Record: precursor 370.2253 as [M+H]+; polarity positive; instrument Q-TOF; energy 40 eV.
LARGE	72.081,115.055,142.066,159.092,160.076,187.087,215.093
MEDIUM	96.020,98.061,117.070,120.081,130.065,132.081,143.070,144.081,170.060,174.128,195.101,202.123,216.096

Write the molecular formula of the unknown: C20H27N5O2
Assigned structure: CC(C)(C)n1cc(C(=O)NC(Cc2ccccc2)C(=O)N2CCCC2)nn1
